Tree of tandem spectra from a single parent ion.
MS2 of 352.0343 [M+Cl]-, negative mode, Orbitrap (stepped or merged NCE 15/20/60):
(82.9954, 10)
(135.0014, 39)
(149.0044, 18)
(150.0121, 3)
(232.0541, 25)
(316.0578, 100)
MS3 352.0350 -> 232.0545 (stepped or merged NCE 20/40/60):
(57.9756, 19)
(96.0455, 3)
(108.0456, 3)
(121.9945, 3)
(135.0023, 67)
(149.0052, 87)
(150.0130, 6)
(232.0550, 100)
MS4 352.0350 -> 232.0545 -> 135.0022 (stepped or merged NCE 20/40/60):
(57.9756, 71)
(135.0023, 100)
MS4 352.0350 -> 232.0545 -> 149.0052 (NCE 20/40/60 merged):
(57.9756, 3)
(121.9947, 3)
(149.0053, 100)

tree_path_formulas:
C15H15ClN3OS2- -(C4H5ClS)-> C11H10N3OS- -(C5H7NO)-> C6H3N2S-
C15H15ClN3OS2- -(C4H5ClS)-> C11H10N3OS- -(C5H7O)-> C6H3N3S-
Provide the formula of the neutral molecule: C15H15N3OS2
Please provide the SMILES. OC(CNc1nc2cnccc2s1)(c1cccs1)C1CC1
